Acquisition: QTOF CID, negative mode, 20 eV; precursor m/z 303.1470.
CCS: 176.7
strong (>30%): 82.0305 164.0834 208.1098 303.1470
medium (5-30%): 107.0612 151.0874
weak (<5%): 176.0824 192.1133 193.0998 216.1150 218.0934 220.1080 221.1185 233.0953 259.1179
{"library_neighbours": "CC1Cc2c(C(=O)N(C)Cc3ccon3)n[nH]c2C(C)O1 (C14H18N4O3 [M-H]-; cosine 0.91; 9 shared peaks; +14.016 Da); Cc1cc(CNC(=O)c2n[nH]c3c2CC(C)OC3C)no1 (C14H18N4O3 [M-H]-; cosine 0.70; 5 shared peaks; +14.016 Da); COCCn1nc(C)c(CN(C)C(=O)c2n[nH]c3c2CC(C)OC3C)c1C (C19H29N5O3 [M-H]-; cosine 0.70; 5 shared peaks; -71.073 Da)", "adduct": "[M-H]-", "candidate_formulas": "C15H20N4O3 (+2.4 ppm), C13H25N2O4P (-3.0 ppm), C15H28O2S2 (+4.0 ppm), C12H24ClF3N2O (+4.4 ppm), C15H20F4N2 (-6.5 ppm); 20 CHNOPSFCl formulas within 10 ppm", "formula": "C15H20N4O3", "fragments": "208.1098 C10H14N3O2-, 164.0834 C8H10N3O-, 82.0305 C4H4NO-", "smiles": "Cc1cc(CN(C)C(=O)c2n[nH]c3c2CC(C)OC3C)no1"}
